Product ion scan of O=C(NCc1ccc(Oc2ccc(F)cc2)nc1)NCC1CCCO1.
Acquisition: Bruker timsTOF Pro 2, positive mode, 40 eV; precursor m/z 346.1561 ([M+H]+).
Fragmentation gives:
67.0544 5
84.0809 5
85.0650 28
102.0918 15
108.0690 2
133.0402 7
174.0717 6
190.0675 3
202.0671 48
219.0934 3
245.0730 100
CCS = 188.7
